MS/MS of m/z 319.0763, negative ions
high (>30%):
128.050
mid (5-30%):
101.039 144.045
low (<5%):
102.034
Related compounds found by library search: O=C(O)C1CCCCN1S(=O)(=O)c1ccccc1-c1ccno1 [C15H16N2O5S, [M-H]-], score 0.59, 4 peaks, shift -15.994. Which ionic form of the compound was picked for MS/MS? [M-H]-. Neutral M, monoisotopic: 320.0831. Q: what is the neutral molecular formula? C15H16N2O4S. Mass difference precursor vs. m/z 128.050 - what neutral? C6H9NO4S. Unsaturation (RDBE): 9. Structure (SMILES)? CC1CCC(C(=O)O)N1S(=O)(=O)c1cccc2cnccc12. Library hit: rac-(2R,5R)-1-(isoquinoline-5-sulfonyl)-5-methylpyrrolidine-2-carboxylic acid. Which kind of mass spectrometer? Bruker timsTOF Pro 2. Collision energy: 60 eV. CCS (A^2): 171.1.
